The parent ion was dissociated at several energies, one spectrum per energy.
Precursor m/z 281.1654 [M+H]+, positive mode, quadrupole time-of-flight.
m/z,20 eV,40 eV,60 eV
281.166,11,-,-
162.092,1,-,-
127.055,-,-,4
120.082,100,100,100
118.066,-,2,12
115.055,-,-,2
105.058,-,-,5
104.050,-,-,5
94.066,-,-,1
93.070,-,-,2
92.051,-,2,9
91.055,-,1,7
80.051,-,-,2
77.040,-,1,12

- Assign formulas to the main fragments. 120.082 C8H10N+, 118.066 C8H8N+, 77.040 C6H5+
- Neutral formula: C18H20N2O
- Connectivity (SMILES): Cc1cnccc1CCNC(=O)C1CC1c1ccccc1
- Annotated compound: (1S,2S)-N-[2-(3-methylpyridin-4-yl)ethyl]-2-phenylcyclopropane-1-carboxamide
